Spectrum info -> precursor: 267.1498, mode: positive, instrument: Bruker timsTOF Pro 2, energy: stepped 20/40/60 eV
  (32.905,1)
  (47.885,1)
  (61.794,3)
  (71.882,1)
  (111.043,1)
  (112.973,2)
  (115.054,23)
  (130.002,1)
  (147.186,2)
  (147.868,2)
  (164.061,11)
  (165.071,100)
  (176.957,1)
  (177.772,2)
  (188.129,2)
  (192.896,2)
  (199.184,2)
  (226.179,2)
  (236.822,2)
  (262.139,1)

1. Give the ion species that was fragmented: [M+H]+
2. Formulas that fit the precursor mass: C17H18N2O (+2.3 ppm), C12H18F4N2 (+7.2 ppm), C12H24FO3P (-8.2 ppm); 13 CHNOPSFCl formulas within 10 ppm
3. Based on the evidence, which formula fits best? C17H18N2O
4. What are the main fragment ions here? 165.071 C13H9+; 164.061 C13H8+
5. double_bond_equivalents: 10
6. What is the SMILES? CC(N)C(=O)N(C)C1c2ccccc2-c2ccccc21
